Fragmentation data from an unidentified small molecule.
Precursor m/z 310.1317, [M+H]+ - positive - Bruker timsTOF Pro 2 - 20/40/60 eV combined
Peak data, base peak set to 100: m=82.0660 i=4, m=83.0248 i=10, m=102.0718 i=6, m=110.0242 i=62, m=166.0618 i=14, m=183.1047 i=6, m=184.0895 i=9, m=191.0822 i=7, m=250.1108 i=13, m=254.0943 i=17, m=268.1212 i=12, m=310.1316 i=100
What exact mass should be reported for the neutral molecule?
309.1237
What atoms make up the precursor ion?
C13H17FN5O3+
Major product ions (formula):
268.1212 C11H15FN5O2+; 250.1108 C11H13FN5O+; 110.0242 C5H4NO2+
Single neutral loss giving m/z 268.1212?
C2H2O
What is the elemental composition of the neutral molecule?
C13H16FN5O3
Annotated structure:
c1(C)nnc(N2CC(F)CC2CNC(=O)c2ncoc2C)o1
